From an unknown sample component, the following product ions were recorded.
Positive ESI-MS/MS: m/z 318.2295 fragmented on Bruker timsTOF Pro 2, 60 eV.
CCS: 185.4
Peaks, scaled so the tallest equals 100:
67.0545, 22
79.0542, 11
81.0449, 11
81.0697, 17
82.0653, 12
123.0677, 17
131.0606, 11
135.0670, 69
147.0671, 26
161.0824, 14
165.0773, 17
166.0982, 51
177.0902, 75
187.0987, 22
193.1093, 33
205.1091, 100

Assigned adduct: [M+H]+. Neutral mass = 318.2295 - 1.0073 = 317.2222 Da.
We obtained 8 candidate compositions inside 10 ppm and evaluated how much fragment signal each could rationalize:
C17H27N5O +2.1 ppm, 100%
C15H32N3O2P -3.1 ppm, 48%
C17H35NS2 +3.6 ppm, 40%
C16H32ClN3O -3.7 ppm, 44%
C16H31NO5 +6.3 ppm, 47%
We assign C17H27N5O, which fits the MS/MS peaks best (+2.1 ppm; RDBE = 7).
Fragment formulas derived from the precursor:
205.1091 C10H13N4O+, loss of C7H15N
193.1093 C9H13N4O+, loss of C8H15N
177.0902 C9H11N3O+, loss of C8H17N2
166.0982 C8H12N3O+, loss of C9H16N2
147.0671 C7H7N4+, loss of C10H21NO
135.0670 C6H7N4+, loss of C11H21NO
67.0545 C5H7+, loss of C12H21N5O
The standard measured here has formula C17H27N5O and structure NCC1CC(O)CN1c1cc(NCCC2=CCCCC2)ncn1.
